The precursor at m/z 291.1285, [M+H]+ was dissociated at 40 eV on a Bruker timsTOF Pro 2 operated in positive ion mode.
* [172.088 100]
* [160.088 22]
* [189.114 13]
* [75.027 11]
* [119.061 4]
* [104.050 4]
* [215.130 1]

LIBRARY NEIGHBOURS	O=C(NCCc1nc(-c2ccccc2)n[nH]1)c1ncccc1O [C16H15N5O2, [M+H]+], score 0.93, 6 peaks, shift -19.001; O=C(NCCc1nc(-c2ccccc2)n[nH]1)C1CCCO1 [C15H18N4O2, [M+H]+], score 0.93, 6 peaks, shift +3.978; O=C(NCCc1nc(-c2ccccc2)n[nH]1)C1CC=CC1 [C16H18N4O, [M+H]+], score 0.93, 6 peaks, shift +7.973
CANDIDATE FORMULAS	C9H13F3N8 (-1.0 ppm), C14H18N4OS (+3.8 ppm), C9H18F4N4S (+8.2 ppm), C13H22O5S (+8.4 ppm), C16H19ClN2O (+9.1 ppm); 29 CHNOPSFCl formulas within 10 ppm
FORMULA	C14H18N4OS
GROUPS	amide; thioether; benzene ring
SMILES	CSC(C)C(=O)NCCc1nc(-c2ccccc2)n[nH]1
